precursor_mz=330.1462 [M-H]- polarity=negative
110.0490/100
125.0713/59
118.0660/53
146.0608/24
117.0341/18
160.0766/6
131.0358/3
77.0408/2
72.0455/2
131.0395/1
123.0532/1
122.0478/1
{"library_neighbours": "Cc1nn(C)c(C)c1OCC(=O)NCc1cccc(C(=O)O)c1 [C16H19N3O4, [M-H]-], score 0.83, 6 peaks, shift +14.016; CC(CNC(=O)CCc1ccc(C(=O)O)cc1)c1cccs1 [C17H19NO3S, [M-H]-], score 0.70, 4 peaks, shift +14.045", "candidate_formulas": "C17H21N3O4 (+0.8 ppm), C12H24F3N3O2S (-2.0 ppm), C12H27F2N3OS2 (-8.7 ppm); 44 CHNOPSFCl formulas within 10 ppm", "formula": "C17H21N3O4", "smiles": "Cc1nn(C)c(C)c1OCC(=O)N(C)Cc1ccc(C(=O)O)cc1", "name": "4-({N-methyl-2-[(1,3,5-trimethyl-1H-pyrazol-4-yl)oxy]acetamido}methyl)benzoic acid", "instrument": "Bruker timsTOF Pro 2", "collision_energy": "60 eV", "ccs": "178.8"}
